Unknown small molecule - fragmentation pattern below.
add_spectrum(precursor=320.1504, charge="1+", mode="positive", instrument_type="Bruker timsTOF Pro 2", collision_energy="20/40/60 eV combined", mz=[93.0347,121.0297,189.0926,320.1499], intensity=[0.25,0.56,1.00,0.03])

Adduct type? [M+H]+. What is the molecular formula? C17H21NO5. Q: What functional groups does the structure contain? carboxylic acid; amide; benzene ring; morpholine. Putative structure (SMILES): c1ccc(OC2CCCC2)cc1C(=O)N1CCOCC1C(=O)O.
